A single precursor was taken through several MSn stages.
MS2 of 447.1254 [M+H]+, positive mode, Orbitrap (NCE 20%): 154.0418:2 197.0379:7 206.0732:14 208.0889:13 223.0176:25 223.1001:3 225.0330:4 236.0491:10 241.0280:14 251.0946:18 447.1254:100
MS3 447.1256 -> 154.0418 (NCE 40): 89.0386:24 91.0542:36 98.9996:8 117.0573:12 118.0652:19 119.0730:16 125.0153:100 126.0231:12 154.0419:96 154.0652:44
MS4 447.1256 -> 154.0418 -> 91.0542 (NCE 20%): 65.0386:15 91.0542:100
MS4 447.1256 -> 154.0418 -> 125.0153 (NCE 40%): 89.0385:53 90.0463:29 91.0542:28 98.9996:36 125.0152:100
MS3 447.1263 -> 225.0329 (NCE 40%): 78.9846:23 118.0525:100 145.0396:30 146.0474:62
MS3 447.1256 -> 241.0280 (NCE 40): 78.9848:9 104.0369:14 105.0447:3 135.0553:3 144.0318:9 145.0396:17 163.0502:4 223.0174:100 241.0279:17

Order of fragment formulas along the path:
C21H24ClN4O3S+ -(C13H15N3O3S)-> C8H9ClN+ -(CH2ClN)-> C7H7+
C21H24ClN4O3S+ -(C13H15N3O3S)-> C8H9ClN+ -(CH3N)-> C7H6Cl+
C21H24ClN4O3S+ -(C12H15ClN2)-> C9H9N2O3S+
FORMULA	C21H23ClN4O3S
SMILES	c1cccn2c(S(C)(=O)=O)nc(C(=O)NCC3CCN(c4cc(Cl)ccc4C)C3)c12
